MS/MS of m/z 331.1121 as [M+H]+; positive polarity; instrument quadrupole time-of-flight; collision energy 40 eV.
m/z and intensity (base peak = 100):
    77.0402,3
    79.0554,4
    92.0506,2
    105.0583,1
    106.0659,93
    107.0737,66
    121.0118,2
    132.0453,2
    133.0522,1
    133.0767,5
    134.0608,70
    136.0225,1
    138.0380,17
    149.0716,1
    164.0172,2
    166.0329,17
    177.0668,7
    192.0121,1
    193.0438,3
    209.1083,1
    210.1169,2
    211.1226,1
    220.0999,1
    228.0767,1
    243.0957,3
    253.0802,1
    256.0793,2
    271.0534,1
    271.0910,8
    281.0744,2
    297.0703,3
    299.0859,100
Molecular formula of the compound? C17H18N2O3S
Give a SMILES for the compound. c1(C)ccc(CC(=O)Nc2scc(C3CC3)c2C(=O)OC)cn1
